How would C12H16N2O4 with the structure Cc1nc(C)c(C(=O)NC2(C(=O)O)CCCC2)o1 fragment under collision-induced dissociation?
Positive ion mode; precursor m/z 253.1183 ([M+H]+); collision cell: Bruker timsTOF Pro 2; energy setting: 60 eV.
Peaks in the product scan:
98.061 : 999 C5H8NO+ / 84.081 : 563 C5H10N+ / 141.065 : 193 C6H9N2O2+ / 82.029 : 139 C4H4NO+ / 124.040 : 130 C6H6NO2+ / 84.045 : 122 C4H6NO+ / 95.060 : 67 C5H7N2+ / 94.067 : 60 C6H8N+ / 97.053 : 55 C5H7NO+ / 68.051 : 52 C4H6N+ / 96.044 : 50 C5H6NO+ / 93.058 : 41 C6H7N+
Collision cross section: 163.1
